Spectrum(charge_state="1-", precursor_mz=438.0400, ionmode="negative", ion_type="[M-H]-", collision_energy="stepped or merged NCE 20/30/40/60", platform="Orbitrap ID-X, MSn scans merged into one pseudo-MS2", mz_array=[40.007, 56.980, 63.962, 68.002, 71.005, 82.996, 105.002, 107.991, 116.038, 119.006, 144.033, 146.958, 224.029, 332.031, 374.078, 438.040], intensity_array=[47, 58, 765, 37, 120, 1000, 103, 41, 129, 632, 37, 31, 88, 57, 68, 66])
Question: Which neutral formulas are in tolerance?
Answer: C18H15F2N3O4S2 (+0.2 ppm), C14H20ClFN5O2PS2 (+0.9 ppm), C19H11F2N7S2 (-2.9 ppm), C18H19Cl2N5S2 (+3.2 ppm), C22H14ClNO7 (+3.2 ppm); 154 CHNOPSFCl formulas within 5 ppm
Question: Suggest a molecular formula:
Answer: C18H15F2N3O4S2
Question: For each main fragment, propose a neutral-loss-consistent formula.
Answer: 119.006 C3HF2N2O-; 82.996 C4H3S-; 63.962 O2S-
Question: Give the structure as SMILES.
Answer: CC1CC(NC(=O)c2ccc(-c3noc(C(F)F)n3)cc2)c2ccsc2S1(=O)=O
